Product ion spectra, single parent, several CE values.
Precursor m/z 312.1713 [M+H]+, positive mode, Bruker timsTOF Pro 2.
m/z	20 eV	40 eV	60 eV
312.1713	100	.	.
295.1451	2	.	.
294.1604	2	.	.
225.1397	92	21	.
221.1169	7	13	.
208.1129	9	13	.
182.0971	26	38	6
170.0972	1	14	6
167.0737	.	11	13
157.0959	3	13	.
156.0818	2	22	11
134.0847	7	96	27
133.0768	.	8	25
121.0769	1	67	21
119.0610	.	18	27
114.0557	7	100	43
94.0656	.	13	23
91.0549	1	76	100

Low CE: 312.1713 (C18H22N3O2+) most intense. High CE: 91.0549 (C7H7+) most intense.
- Propose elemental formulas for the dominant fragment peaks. 225.1397 C15H17N2+, 221.1169 C11H15N3O2+, 208.1129 C15H14N+, 182.0971 C13H12N+, 170.0972 C12H12N+, 167.0737 C12H9N+, 156.0818 C11H10N+, 134.0847 C8H10N2+
- Based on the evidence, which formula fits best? C18H21N3O2
- Annotated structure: O=C1OCCN1CCN1CCn2cccc2C1c1ccccc1
